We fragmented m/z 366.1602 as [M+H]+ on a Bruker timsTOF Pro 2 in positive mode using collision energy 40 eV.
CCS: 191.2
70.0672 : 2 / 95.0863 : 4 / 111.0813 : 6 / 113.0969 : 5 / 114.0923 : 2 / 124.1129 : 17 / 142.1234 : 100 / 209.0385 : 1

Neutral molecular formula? C16H23N5O3S
Structure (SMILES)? N1(Cc2nnnn2-c2ccc(S(C)(=O)=O)cc2)CCCC1(CC)CO
